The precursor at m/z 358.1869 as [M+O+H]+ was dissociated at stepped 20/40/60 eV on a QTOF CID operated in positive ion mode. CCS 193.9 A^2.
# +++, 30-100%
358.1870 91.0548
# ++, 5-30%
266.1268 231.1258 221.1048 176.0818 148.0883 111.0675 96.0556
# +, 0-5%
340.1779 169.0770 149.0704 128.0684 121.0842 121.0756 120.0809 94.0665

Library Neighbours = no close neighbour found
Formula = C18H23N5O2
Smiles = CC1CN(Cc2ccccc2)CC1C(=O)Nc1cnn(CC(N)=O)c1
